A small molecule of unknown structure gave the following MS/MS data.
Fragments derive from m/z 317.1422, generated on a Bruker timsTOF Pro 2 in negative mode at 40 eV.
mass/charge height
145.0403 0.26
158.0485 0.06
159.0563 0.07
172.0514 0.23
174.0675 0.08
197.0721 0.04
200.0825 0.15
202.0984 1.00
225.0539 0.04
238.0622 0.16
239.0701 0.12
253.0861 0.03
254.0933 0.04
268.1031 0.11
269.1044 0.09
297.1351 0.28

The [M-H]- assignment implies a neutral mass of 317.1422 + 1.0073 = 318.1495 Da.
Of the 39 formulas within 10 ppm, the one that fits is C16H19FN4O2 (+0.9 ppm, RDBE 9).
Proposed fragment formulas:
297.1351 C16H17N4O2-, loss of hydrogen fluoride (FH)
238.0622 C13H8N3O2-, loss of C3H10FN
202.0984 C11H12N3O-, loss of C5H6FNO
172.0514 C9H6N3O-, loss of C7H12FNO
145.0403 C8H5N2O-, loss of C8H13FN2O
We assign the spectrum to N-ethyl-3-fluoro-N-[(4-oxo-3,4-dihydroquinazolin-2-yl)methyl]pyrrolidine-3-carboxamide, formula C16H19FN4O2, SMILES CCN(Cc1nc2ccccc2c(=O)[nH]1)C(=O)C1(F)CCNC1.
